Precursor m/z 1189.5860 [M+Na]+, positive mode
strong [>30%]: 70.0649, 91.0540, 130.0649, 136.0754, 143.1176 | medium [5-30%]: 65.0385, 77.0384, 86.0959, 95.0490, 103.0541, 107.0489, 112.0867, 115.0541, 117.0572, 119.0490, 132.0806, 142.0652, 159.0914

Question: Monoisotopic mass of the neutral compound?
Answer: 1166.5985
Question: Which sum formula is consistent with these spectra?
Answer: C56H78N16O12
Question: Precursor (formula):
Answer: C56H78N16NaO12+
Question: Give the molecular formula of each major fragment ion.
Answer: 130.0649 C9H8N+, 91.0540 C7H7+, 70.0649 C4H8N+
Question: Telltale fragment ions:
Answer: 159.0914 = tryptophan immonium, 136.0754 = tyrosine immonium, 130.0649 = indolylmethyl (quinolinium), 91.0540 = benzyl/tropylium
Question: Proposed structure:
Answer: CCNC(=O)C1CCCN1C(=O)C(CCCN=C(N)N)NC(=O)C(CC(C)C)NC(=O)C(C)NC(=O)C(Cc1ccc(O)cc1)NC(=O)C(CO)NC(=O)C(Cc1c[nH]c2ccccc12)NC(=O)C(Cc1cnc[nH]1)NC(=O)C1CCC(=O)N1
Question: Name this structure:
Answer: Alarelin
Question: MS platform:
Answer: Orbitrap ID-X, MSn scans merged into one pseudo-MS2
Question: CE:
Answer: NCE 20/40/45/60 merged
